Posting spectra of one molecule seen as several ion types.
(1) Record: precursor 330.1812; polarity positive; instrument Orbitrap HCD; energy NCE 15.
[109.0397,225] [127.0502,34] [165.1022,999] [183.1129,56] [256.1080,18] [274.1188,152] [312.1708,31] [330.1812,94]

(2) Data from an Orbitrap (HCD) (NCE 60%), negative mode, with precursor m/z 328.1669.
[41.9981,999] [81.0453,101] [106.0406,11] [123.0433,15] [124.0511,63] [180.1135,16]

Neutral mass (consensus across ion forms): 329.1739 from 330.1812 as [M+H]+; 329.1742 from 328.1669 as [M-H]-
Neutral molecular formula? C18H23N3O3. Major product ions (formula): from the [M+H]+ precursor, 312.1708 C18H22N3O2+; 274.1188 C14H16N3O3+; 165.1022 C9H13N2O+; 109.0397 C5H5N2O+. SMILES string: Cc1c(C(=O)NCC(C(=O)O)c2ccccc2)cnn1C(C)(C)C.
